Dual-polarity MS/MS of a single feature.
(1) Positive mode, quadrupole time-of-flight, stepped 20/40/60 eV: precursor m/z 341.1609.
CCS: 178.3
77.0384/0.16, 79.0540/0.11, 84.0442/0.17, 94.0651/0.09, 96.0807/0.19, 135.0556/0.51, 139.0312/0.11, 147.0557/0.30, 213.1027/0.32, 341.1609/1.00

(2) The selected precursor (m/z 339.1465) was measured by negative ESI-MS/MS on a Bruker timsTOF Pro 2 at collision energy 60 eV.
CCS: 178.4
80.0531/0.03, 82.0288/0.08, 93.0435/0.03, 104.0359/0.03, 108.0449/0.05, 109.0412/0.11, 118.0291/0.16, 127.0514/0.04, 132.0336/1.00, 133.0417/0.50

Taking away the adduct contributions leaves 340.1536 from 341.1609 as [M+H]+, 340.1538 from 339.1465 as [M-H]-.
Predicted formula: C18H20N4O3
Exercise: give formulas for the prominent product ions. from the [M-H]- precursor, 133.0417 C7H5N2O-, 132.0336 C7H4N2O-, 118.0291 C7H4NO-, 109.0412 C5H5N2O-, 82.0288 C4H4NO-
Identify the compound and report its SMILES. O=C1CCC(C(=O)NC2CC3(C2)CC3Nc2nc3ccccc3o2)N1
